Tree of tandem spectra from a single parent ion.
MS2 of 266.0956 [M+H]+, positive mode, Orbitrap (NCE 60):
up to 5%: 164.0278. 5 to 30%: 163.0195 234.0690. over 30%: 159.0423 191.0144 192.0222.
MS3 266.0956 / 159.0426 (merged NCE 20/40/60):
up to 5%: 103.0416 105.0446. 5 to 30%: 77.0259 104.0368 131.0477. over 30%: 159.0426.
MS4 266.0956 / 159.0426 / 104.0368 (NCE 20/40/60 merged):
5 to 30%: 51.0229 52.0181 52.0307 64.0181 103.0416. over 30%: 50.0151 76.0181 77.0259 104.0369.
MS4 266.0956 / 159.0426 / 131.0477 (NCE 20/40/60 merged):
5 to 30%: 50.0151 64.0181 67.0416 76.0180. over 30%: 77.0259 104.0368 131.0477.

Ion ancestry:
C12H16N3O2S+, minus C4H11OS gives C8H5N3O+, minus C2HNO gives C6H4N2+
C12H16N3O2S+, minus C4H11OS gives C8H5N3O+, minus CO gives C7H5N3+
1. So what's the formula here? C12H15N3O2S
2. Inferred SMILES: CCCSc1ccc2nc(NC(=O)OC)[nH]c2c1
3. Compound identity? albendazole
